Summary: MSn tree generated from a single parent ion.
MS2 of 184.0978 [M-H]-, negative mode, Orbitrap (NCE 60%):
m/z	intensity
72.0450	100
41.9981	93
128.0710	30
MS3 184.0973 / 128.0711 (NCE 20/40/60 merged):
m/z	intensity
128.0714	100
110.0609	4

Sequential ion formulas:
C9H14NO3-, minus C3H4O gives C6H10NO2-
1. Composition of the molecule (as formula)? C9H15NO3
2. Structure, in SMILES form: N(C(=O)CC)C1CCC(C(=O)O)C1
